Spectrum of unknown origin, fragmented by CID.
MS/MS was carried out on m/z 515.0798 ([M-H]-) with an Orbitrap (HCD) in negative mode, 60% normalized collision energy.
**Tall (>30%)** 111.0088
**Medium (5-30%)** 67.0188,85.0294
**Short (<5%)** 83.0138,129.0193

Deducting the [M-H]- adduct from the precursor gives 515.0798 + 1.0073 = 516.0871 Da.
The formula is C20H23BCl2N2O9 (-0.6 ppm, RDBE 10).
Fragment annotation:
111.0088 C5H3O3-, loss of C15H19BCl2N2O6
85.0294 C4H5O2-, loss of C16H17BCl2N2O7
83.0138 C4H3O2-, loss of C16H19BCl2N2O7
67.0188 C4H3O-, loss of C16H19BCl2N2O8
Classification: Benzoic acids and derivatives
Conclusion: Ixazomib, C20H23BCl2N2O9, CC(C)CC(NC(=O)CNC(=O)c1cc(Cl)ccc1Cl)B1OC(=O)C(CC(=O)O)(CC(=O)O)O1.
A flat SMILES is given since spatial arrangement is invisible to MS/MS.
